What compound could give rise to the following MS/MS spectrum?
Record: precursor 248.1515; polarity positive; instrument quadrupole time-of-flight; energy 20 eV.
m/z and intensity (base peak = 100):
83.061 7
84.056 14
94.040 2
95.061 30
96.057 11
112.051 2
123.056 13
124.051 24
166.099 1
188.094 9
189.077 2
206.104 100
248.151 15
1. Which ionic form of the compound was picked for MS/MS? [M+H]+
2. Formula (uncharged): C12H17N5O
3. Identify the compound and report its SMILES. Cc1cnn(CC(=O)Nc2ccnn2C(C)C)c1
